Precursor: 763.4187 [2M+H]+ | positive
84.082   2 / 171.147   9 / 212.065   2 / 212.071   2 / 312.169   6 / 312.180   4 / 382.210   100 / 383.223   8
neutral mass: 381.2052
formula: C22H27N3O3
smiles: CCCC(=O)NC1CCCN(C(=O)c2cc(-c3ccccc3)c(C)[nH]c2=O)C1
name: N-[1-(6-methyl-2-oxo-5-phenyl-1,2-dihydropyridine-3-carbonyl)piperidin-3-yl]butanamide
instrument: Bruker timsTOF Pro 2
collision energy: 40 eV
ccs: 289.3
